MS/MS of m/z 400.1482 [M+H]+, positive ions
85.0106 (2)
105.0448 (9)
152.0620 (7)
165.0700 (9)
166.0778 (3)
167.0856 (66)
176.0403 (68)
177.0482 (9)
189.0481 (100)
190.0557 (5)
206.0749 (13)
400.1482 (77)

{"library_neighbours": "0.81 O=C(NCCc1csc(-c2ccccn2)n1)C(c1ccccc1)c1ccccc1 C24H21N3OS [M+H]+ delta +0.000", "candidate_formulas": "C24H21N3OS (+1.0 ppm), C12H24F2N7O2PS (-2.2 ppm), C23H26ClNOS (-3.6 ppm); 65 CHNOPSFCl formulas within 5 ppm", "formula": "C24H21N3OS", "rdbe": "16", "class": "Benzene and substituted derivatives / Diphenylmethanes", "smiles": "O=C(NCCc1csc(-c2ccncc2)n1)C(c1ccccc1)c1ccccc1", "instrument": "Orbitrap ID-X", "collision_energy": "NCE 20/45/60 merged"}
